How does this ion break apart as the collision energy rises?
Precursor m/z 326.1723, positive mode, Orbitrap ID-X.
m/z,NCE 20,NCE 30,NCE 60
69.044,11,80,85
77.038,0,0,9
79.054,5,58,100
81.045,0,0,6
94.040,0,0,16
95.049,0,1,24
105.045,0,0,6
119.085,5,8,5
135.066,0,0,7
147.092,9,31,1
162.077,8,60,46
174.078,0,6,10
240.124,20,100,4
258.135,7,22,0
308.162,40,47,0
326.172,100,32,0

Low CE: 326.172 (C16H20N7O+) most intense. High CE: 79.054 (C6H7+) most intense.
Adduct: [M+H]+
Formula: C16H19N7O
Smiles: OC1CC(Cn2cccn2)CC1Nc1nccc(-n2ccnc2)n1
